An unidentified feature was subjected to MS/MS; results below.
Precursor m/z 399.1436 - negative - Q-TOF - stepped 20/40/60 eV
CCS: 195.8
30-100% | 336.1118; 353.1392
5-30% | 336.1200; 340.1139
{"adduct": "[M+HCOO]-", "formula": "C16H23ClN4O3", "smiles": "NC(=O)C1CCOC1CC1CCN(C(=O)Cn2cc(Cl)cn2)CC1", "name": "(2R,3R)-2-({1-[2-(4-chloro-1H-pyrazol-1-yl)acetyl]piperidin-4-yl}methyl)oxolane-3-carboxamide"}
